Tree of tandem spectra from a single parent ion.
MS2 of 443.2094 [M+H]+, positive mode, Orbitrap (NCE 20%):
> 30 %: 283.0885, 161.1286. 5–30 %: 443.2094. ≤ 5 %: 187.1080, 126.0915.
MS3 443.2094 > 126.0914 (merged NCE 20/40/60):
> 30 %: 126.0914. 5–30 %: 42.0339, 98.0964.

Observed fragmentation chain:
C23H28FN4O4+ -(C16H16FN3O3)-> C7H12NO+
formula: C23H27FN4O4
smiles: Cc1[nH]c(C=C2C(=O)Nc3ccc(F)cc32)c(C)c1C(=O)NCC(O)CN1CCOCC1
